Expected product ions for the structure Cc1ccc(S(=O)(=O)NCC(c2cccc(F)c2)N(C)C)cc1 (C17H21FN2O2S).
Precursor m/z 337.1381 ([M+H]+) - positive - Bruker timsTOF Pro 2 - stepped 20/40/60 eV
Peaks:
mzs = { 65.039, 91.054, 109.045, 136.056, 137.064, 152.051, 155.017, 166.103, 292.080, 294.079, 337.138 };
intensities = { 3.8, 100.0, 5.0, 5.8, 11.4, 2.2, 30.7, 5.5, 30.2, 2.3, 40.8 };
label = ["", "C7H7+", "C7H6F+", "C8H7FN+", "", "", "C7H7O2S+", "C10H13FN+", "C15H15FNO2S+", "", "C17H22FN2O2S+"]
